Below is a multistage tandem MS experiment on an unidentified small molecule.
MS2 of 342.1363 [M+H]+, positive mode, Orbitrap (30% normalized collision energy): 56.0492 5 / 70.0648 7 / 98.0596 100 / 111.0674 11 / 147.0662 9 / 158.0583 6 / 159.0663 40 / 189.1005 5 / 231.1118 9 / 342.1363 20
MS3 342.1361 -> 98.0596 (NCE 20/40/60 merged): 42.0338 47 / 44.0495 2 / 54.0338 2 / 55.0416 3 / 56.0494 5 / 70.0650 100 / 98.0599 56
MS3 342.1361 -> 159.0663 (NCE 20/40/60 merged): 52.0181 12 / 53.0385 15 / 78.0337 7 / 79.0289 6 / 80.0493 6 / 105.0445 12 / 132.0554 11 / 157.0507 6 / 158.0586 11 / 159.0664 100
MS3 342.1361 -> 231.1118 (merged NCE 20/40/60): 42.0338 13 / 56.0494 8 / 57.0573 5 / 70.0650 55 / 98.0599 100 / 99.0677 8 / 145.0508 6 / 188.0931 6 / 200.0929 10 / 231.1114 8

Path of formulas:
C17H17FN5O2+ -(C12H9FN4O)-> C5H8NO+
C17H17FN5O2+ -(C9H10FNO2)-> C8H7N4+
1. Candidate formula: C17H16FN5O2
2. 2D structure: n1ccnc(N2CC(N(C)C(=O)COc3ccc(F)cc3)C2)c1C#N
3. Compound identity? N-[1-(3-Cyanopyrazin-2-yl)azetidin-3-yl]-2-(4-fluorophenoxy)-N-methylacetamide
